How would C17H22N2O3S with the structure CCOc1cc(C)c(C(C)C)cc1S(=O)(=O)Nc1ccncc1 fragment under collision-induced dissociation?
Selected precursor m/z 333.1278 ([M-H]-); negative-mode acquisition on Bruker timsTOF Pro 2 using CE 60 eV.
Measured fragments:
strong (>30%): 225.102 209.071 207.092 93.045 [C5H5N2-] 92.037
medium (5-30%): 239.118 224.096 223.087 221.108 164.083 149.060 133.065 [C9H9O-] 132.058 [C9H8O-] 121.065 119.049 91.029 [C5H3N2-]
CCS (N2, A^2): 192.1
